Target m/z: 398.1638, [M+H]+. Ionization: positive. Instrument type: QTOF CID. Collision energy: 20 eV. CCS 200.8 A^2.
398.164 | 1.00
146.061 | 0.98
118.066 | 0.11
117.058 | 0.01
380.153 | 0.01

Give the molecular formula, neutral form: C22H24ClN3O2. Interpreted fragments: 146.061 C9H8NO+, 118.066 C8H8N+. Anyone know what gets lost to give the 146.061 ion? C13H17ClN2O. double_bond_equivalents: 12. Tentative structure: CC1CCCCN1C(=O)c1ccc(NC(=O)C2(c3ccccn3)CC2)cc1Cl.
